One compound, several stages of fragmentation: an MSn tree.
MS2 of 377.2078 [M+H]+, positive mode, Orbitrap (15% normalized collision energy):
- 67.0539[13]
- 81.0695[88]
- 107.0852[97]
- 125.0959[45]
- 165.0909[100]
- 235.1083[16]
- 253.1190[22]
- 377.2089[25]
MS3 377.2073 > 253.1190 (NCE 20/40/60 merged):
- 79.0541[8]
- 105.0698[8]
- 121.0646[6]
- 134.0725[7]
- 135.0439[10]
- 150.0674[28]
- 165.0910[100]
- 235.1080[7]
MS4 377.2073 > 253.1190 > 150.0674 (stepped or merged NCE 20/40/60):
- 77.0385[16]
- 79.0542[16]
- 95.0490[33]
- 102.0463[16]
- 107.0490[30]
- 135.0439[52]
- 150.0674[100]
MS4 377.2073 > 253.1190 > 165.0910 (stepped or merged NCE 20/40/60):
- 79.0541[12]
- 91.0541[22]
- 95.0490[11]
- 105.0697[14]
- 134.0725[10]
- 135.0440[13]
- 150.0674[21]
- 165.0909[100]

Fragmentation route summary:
C20H29N2O5+ -(C8H12O)-> C12H17N2O4+ -(C3H7N2O2)-> C9H10O2+
C20H29N2O5+ -(C8H12O)-> C12H17N2O4+ -(C2H4N2O2)-> C10H13O2+
What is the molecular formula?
C20H28N2O5
Tentative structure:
C(=O)(NCCc1ccc(OC)c(OC)c1)C(=O)NC1CC2(COC(C)C2)C1
